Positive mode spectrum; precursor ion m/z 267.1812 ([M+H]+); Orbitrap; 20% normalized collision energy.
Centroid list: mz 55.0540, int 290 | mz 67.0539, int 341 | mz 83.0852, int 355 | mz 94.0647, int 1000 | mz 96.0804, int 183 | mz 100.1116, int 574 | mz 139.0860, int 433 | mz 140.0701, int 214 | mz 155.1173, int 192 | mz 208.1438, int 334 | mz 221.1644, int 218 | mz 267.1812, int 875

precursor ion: C13H23N4O2+
formula: C13H22N4O2
groups: amide; alcohol
smiles: CC(C)CC(O)CNC(=O)Cn1cc(C2CC2)nn1
